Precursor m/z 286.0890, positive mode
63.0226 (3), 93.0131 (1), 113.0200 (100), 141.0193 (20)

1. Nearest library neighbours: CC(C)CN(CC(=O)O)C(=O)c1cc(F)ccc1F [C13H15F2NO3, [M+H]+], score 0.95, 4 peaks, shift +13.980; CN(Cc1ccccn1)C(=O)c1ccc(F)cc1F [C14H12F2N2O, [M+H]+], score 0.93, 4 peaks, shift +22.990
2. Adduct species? [M+H]+
3. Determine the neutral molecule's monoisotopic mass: 285.0813
4. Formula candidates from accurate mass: C13H13F2NO4 (+1.6 ppm), C16H15NO2S (-2.2 ppm), C10H18Cl2FN3O (+2.2 ppm), C8H17ClFN5OS (-3.2 ppm), C11H10F3N5O (-7.1 ppm); 31 CHNOPSFCl formulas within 10 ppm
5. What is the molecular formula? C13H13F2NO4
6. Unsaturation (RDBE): 7
7. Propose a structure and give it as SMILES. C1CC(OC)(C(=O)O)CN1C(=O)c1cc(F)cc(F)c1
8. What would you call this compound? 1-(3,5-difluorobenzoyl)-3-methoxypyrrolidine-3-carboxylic acid
9. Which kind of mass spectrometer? Bruker timsTOF Pro 2
10. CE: 60 eV
11. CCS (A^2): 160.5
